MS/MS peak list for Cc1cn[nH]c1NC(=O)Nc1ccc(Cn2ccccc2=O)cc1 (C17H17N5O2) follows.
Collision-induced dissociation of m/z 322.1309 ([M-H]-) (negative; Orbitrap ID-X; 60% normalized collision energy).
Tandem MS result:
41.9981 Th, 0.02 [CNO-]
66.0345 Th, 0.05 [C4H4N-]
94.0294 Th, 0.33 [C5H4NO-]
96.0563 Th, 0.06 [C4H6N3-]
122.0356 Th, 1.00 [C5H4N3O-]
